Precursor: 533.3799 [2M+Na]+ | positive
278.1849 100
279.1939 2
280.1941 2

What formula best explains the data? C13H25N3O2. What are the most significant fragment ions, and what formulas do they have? 278.1849 C13H25N3NaO2+. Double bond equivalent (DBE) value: 3. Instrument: Bruker timsTOF Pro 2. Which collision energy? 20 eV. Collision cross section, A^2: 232.9.
